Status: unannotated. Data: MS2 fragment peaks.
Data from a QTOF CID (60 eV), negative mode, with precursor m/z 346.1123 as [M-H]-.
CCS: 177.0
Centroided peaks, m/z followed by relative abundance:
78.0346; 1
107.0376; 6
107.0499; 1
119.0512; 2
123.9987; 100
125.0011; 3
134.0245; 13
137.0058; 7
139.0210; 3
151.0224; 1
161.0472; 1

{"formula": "C18H21NO4S", "groups": "amide; phenol; methoxy; thioether; benzene ring", "name": "N-[(4-hydroxy-3-methoxyphenyl)methyl]-2-[(4-methoxyphenyl)sulfanyl]propanamide", "smiles": "COc1ccc(SC(C)C(=O)NCc2ccc(O)c(OC)c2)cc1"}
